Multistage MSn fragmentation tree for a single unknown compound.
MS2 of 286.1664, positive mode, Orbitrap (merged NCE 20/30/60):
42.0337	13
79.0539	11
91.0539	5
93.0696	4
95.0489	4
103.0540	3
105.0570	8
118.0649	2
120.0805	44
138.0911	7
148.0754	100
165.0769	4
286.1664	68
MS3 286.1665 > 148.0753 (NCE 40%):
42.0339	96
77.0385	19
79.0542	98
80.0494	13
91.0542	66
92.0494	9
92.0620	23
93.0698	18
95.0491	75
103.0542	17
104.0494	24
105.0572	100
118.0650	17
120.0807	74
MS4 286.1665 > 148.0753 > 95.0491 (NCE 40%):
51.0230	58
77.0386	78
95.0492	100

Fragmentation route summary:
C15H20N5O+ -(C6H10N4)-> C9H10NO+ -(C3H3N)-> C6H7O+
Adduct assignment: [M+H]+
Molecular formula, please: C15H19N5O
In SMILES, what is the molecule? c1(N(C)C)cccc(C(=O)Nc2nnc(C)n2C2CC2)c1
